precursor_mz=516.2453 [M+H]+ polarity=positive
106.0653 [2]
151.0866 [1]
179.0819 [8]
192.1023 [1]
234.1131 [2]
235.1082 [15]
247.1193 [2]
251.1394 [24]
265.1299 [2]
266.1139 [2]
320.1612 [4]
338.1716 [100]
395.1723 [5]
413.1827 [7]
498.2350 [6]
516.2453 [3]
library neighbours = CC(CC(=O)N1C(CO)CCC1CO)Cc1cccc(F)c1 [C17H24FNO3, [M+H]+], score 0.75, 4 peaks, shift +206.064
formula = C25H33N5O7
fragments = 338.1716 C16H24N3O5+, 251.1394 C13H19N2O3+, 235.1082 C12H15N2O3+
smiles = CCC(NC(=O)CC(NC(=O)C(CO)NC(=O)C(CC)NC(=O)c1ccc[nH]1)c1ccccc1)C(=O)O
name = Asterinin D
reported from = Aster tataricus
instrument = Orbitrap ID-X
collision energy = NCE 15
